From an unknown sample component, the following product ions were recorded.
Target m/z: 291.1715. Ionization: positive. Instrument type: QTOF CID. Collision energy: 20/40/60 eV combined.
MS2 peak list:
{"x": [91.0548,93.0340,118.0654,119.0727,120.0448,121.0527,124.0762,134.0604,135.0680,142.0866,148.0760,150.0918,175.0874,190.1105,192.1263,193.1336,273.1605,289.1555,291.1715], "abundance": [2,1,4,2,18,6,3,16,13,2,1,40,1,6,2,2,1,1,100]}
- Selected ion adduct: [M+H]+
- what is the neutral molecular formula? C16H22N2O3
- Functional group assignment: carboxylic acid; methoxy; tertiary amine; aniline nitrogen; benzene ring; piperazine
- Structure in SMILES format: COc1ccccc1N1CCN(CC2CC2C(=O)O)CC1
